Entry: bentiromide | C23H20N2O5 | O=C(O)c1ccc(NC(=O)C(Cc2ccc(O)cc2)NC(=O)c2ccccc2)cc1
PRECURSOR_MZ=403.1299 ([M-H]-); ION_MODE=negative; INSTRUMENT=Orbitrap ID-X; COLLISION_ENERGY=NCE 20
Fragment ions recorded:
92.0506, 4 "C6H6N-"; 136.0404, 100 "C7H6NO2-"; 160.0404, 47 "C9H6NO2-"; 266.0816, 39 "C16H12NO3-"; 282.0764, 6 "C16H12NO4-"; 297.0872, 23 "C16H13N2O4-"; 403.1288, 78 "C23H19N2O5-"
